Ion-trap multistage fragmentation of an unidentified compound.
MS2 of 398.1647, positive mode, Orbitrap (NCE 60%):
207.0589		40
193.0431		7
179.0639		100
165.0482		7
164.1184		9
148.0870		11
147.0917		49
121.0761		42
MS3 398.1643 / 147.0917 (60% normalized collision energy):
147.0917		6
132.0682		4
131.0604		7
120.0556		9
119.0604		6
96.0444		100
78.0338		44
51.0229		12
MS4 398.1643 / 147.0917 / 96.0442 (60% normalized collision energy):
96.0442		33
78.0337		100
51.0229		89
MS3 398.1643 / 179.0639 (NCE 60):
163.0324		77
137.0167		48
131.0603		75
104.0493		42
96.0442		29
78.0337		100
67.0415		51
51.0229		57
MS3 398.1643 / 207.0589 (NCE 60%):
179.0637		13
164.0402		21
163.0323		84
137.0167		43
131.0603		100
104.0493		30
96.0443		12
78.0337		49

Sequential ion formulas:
C20H24N5O2S+, minus C11H13N3O2S gives C9H11N2+
C20H24N5O2S+, minus C11H13N3O2 gives C9H11N2S+
C20H24N5O2S+, minus C10H13N3O gives C10H11N2OS+
Adduct: [M+H]+
Formula: C20H23N5O2S
Name: 1-{4-OXO-4-[4-(PYRIDIN-2-YL)PIPERAZIN-1-YL]BUTYL}-1H,2H,3H-PYRIDO[2,3-B][1,4]THIAZIN-2-ONE
Smiles: O=C(CCCN1C(=O)CSc2ncccc21)N1CCN(c2ccccn2)CC1
